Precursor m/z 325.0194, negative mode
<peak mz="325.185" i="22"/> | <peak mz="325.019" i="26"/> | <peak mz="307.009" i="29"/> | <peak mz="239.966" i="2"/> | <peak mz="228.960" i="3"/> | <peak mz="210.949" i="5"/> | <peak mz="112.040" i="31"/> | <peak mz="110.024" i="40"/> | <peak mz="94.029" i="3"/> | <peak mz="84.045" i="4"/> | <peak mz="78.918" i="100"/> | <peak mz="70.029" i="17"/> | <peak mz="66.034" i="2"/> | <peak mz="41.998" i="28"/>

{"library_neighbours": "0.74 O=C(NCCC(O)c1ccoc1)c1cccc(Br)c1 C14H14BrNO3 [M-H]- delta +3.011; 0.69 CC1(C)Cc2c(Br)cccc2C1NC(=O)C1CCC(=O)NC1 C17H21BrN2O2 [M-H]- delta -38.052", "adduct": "[M-H]-", "formula": "C13H15BrN2O3", "neutral_losses": "H2O (water) to 307.009", "smiles": "COc1cc(Br)cc(CNC(=O)C2CC2C(N)=O)c1", "name": "rac-(1R,2S)-N1-[(3-bromo-5-methoxyphenyl)methyl]cyclopropane-1,2-dicarboxamide", "instrument": "Orbitrap ID-X", "collision_energy": "NCE 30%"}
